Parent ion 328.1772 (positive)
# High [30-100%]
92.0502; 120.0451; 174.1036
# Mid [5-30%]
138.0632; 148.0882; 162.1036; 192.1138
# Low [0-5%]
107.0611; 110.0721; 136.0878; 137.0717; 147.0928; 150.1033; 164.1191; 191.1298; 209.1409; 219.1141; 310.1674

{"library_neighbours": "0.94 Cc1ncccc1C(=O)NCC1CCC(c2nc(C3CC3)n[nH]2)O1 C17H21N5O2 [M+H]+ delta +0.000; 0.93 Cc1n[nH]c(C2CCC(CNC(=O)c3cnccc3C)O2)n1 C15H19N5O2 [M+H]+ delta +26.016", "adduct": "[M+H]+", "candidate_formulas": "C17H21N5O2 (+1.2 ppm), C14H22FN5O3 (-2.3 ppm), C14H25ClF3N3 (+3.1 ppm), C14H25N5O2S (-9.1 ppm); 30 CHNOPSFCl formulas within 10 ppm", "formula": "C17H21N5O2", "smiles": "Cc1ccncc1C(=O)NCC1CCC(c2nc(C3CC3)n[nH]2)O1", "instrument": "Bruker timsTOF Pro 2", "collision_energy": "40 eV", "ccs": "178.6"}
